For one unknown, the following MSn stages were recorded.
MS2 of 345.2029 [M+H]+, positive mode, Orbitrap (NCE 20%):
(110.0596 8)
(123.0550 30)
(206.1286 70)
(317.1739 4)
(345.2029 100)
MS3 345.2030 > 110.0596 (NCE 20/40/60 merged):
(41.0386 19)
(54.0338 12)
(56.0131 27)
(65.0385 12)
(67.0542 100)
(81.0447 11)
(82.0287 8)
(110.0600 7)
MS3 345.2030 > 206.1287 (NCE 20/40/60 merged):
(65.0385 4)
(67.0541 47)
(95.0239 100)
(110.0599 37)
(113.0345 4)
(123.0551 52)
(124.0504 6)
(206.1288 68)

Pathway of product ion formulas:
C17H25N6O2+ -(C11H17N5O)-> C6H8NO+
C17H25N6O2+ -(C6H9N3O)-> C11H16N3O+
{"formula": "C17H24N6O2", "smiles": "CCOc1nccnc1NC1CCN(C(=O)c2ccnn2CC)CC1", "name": "3-ETHOXY-N-[1-(1-ETHYL-1H-PYRAZOLE-5-CARBONYL)PIPERIDIN-4-YL]PYRAZIN-2-AMINE"}
